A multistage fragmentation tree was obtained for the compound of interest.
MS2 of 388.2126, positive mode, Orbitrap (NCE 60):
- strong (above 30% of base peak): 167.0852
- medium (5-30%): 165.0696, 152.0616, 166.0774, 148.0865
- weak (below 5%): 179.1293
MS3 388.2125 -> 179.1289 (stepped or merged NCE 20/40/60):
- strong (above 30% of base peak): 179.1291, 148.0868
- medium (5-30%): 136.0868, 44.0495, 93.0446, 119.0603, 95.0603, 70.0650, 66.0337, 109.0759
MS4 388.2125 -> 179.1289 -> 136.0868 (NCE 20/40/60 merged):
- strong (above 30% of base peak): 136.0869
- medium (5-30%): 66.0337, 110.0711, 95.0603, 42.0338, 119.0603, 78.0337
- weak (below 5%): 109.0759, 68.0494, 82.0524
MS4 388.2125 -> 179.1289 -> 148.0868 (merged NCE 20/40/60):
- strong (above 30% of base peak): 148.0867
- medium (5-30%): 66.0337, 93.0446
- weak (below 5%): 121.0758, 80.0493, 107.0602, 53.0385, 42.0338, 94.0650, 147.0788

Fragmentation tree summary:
C23H26N5O+ -(C14H11NO)-> C9H15N4+ -(C2H5N)-> C7H10N3+
C23H26N5O+ -(C14H11NO)-> C9H15N4+ -(CH5N)-> C8H10N3+
{"adduct": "[M+H]+", "formula": "C23H25N5O", "smiles": "Cc1ccc(N2CC(N(C)C(=O)NC(c3ccccc3)c3ccccc3)C2)nn1"}
